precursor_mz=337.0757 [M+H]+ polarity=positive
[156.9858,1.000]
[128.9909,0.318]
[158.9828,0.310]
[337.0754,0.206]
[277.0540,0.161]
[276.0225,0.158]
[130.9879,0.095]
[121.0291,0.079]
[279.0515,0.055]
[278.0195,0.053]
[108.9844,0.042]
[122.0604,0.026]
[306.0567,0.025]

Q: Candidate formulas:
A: C16H14ClFN2O3 (+2.2 ppm), C15H19Cl2FO3 (-3.3 ppm), C11H14ClF5N2O2 (+6.0 ppm); 110 CHNOPSFCl formulas within 10 ppm
Q: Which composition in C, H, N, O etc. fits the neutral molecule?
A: C16H14ClFN2O3
Q: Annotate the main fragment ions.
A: 277.0540 C14H11ClFN2O+; 156.9858 C7H3ClFO+; 128.9909 C6H3ClF+
Q: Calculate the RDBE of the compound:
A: 10
Q: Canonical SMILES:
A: CON(C)C(=O)c1ccc(NC(=O)c2cc(Cl)ccc2F)cc1
Q: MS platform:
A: Bruker timsTOF Pro 2
Q: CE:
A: 20/40/60 eV combined
Q: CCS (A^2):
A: 179.9
